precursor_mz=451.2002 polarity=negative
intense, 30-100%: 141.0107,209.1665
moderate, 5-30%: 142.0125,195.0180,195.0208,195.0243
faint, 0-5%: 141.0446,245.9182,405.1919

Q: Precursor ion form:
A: [M+HCOO]-
Q: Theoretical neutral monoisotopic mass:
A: 406.2023
Q: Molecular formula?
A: C22H31ClN2O3
Q: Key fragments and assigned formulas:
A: 405.1919 C22H30ClN2O3-, 209.1665 C12H21N2O-, 141.0107 C7H6ClO-
Q: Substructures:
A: amide; benzene ring; piperidine; aryl chloride
Q: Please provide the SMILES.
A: Cc1cc(Cl)ccc1OC(C)C(=O)N1CCC(NC(=O)C2CCCCC2)CC1
Q: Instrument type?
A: Bruker timsTOF Pro 2
Q: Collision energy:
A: 40 eV
Q: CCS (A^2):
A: 216.1
